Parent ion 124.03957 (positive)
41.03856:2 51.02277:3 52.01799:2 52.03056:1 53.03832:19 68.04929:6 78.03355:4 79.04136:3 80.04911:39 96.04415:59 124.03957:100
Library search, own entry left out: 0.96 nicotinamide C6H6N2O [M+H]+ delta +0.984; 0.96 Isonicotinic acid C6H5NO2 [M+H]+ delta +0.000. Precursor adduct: [M+H]+. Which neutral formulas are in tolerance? C6H5NO2 (+2.2 ppm). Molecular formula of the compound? C6H5NO2. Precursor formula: C6H6NO2+. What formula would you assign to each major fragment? 96.04415 C5H6NO+, 80.04911 C5H6N+, 78.03355 C5H4N+. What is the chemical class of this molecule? Pyridinecarboxylic acids and derivatives. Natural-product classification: Alkaloids; Nicotinic acid alkaloids; Pyridine alkaloids. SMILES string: O=C(O)c1cccnc1. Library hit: nicotinic acid. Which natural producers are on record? Homo sapiens, Angelica sinensis, Pisum sativum, Euphorbia lancifolia and others. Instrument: Orbitrap ID-X, MSn scans merged into one pseudo-MS2. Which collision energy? merged NCE 20/40/45/60.
